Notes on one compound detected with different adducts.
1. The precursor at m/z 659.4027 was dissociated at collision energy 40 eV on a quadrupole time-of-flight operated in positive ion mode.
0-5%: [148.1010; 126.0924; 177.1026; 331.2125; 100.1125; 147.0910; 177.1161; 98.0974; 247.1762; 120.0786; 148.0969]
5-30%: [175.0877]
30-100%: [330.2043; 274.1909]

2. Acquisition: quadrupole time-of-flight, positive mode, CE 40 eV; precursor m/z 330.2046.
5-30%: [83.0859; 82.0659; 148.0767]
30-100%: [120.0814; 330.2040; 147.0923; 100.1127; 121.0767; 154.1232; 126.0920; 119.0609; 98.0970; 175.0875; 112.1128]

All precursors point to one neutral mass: 329.1977 from 659.4027 as [2M+H]+, 329.1973 from 330.2046 as [M+H]+.
Assigned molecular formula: C16H23N7O
For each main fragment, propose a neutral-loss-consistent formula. from the [2M+H]+ precursor, 330.2043 C16H24N7O+; 148.1010 C9H12N2+; 126.0924 C7H12NO+
Write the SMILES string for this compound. O=C(C1CCCN(c2ccc3nnnn3n2)C1)N1CCCCCC1
